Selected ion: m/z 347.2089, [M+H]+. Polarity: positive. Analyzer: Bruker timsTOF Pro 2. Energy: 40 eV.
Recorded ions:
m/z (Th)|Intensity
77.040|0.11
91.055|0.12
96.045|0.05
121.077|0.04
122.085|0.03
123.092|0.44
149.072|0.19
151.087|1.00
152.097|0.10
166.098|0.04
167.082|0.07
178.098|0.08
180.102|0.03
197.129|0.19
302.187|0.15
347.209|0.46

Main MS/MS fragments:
302.187 C17H24N3O2+, 197.129 C10H17N2O2+, 152.097 C8H12N2O+, 151.087 C8H11N2O+, 149.072 C8H9N2O+, 123.092 C7H11N2+, 91.055 C7H7+, 77.040 C6H5+
Loss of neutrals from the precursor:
CH3NO (formamide (or NH3 + CO)) to 302.187
What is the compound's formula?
C18H26N4O3
RDBE:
8
Substructures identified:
amide, piperidine
Annotation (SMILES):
CCc1cc(C(=O)N2CCC(C3CCC(C(N)=O)O3)CC2)c(C)nn1
